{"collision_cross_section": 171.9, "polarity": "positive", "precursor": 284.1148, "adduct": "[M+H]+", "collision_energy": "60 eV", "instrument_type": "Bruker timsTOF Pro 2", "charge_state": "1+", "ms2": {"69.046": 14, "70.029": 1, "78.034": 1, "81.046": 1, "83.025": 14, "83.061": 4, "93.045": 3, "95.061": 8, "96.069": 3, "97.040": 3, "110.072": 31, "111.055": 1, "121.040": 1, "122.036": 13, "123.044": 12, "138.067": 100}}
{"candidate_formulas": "C14H13N5O2 (+2.1 ppm), C10H18FNO7 (+2.8 ppm), C12H18N3O3P (-3.7 ppm); 21 CHNOPSFCl formulas within 10 ppm", "formula": "C14H13N5O2", "smiles": "c1c(C)nn(C)c1NC(=O)c1cc(-c2cccnc2)on1"}
